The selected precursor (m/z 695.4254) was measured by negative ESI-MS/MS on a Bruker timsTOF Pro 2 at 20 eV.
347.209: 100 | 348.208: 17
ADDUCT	[2M-H]-
FORMULA	C18H28N4O3
FRAGMENTS	347.209 C18H27N4O3-
